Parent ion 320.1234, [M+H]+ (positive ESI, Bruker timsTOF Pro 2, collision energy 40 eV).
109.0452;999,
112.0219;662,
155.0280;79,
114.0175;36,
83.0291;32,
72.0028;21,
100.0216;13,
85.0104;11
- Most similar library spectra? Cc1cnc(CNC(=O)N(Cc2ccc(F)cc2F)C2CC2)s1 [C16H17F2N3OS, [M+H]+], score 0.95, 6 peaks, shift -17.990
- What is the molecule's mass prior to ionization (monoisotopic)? 319.1155
- what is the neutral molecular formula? C16H18FN3OS
- Peak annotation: 155.0280 C6H7N2OS+; 112.0219 C5H6NS+; 109.0452 C7H6F+
- What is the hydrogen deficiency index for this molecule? 9
- Which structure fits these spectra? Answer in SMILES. Cc1csc(CNC(=O)N(Cc2ccc(F)cc2)C2CC2)n1
